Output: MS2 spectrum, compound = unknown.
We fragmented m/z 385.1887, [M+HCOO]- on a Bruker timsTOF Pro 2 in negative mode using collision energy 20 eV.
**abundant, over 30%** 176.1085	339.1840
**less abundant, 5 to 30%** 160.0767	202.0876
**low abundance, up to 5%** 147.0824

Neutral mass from [M+HCOO]-: 385.1887 - 44.9982 = 340.1905 Da.
37 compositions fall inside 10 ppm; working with C19H24N4O2 (+1.7 ppm; RDBE 10).
The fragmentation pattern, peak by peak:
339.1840 C19H23N4O2-, loss of formic acid from the adduct (CH2O2)
202.0876 C12H12NO2-, loss of C8H13N3O2
176.1085 C11H14NO-, loss of C9H11N3O3
160.0767 C10H10NO-, loss of C10H15N3O3
147.0824 C10H11O-, loss of C10H14N4O3
Substructures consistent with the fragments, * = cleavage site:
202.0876 *C(=O)NCC1(c2ccccc2)CC(O)C1
176.1085 *NCC1(c2ccccc2)CC(O)C1
147.0824 *C1(c2ccccc2)CC(O)C1
Verdict: Cn1cc(NC(=O)NCC2(c3ccccc3)CC(O)C2)c(C2CC2)n1 (formula C19H24N4O2).
